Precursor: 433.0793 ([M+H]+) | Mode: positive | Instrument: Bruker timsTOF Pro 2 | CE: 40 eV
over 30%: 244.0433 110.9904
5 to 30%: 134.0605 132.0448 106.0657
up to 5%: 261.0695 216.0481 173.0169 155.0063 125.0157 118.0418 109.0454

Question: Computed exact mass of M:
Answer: 432.0711
Question: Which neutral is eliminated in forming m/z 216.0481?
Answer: C9H9ClFNO2
Question: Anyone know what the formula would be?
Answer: C21H18ClFN2O3S
Question: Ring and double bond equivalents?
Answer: 13
Question: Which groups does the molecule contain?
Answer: amide; alcohol; benzene ring; thiophene; aryl fluoride; aryl chloride
Question: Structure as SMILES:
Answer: O=C(NC(CO)c1ccc(Cl)c(F)c1)c1ccc(CNC(=O)c2cccs2)cc1
